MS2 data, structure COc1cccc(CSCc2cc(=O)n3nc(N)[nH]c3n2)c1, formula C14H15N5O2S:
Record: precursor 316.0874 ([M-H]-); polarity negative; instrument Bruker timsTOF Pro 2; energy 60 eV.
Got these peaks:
+++ [30-100%]: 98.047	121.040	122.048 [C4H4N5-]	164.058 [C6H6N5O-]	194.015 [C6H4N5OS-] | ++ [5-30%]: 81.046	82.005	92.025	106.041	107.025	108.032	109.041	120.021 [C5H2N3O-]	123.044	124.027	124.052	149.034	163.051	166.019 [C5H4N5S-]	179.003 [C6H3N4OS-]
CCS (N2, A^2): 171.4
